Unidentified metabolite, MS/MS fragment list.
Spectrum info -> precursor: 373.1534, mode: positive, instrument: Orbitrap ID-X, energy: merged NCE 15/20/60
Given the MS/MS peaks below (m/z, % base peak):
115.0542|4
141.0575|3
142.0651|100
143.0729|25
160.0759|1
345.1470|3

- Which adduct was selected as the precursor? [M+H]+
- What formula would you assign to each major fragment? 143.0729 C10H9N+; 142.0651 C10H8N+
- What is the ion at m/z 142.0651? C10H8N+
- Neutral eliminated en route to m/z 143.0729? C9H8N7O
- What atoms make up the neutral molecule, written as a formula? C19H16N8O
- Substructure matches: alcohol, benzene ring, pyridine, pyrazole
- Deduced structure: n1c(-c2cnn(CCO)c2)cnc2nnn(Cc3ccc4ncccc4c3)c12
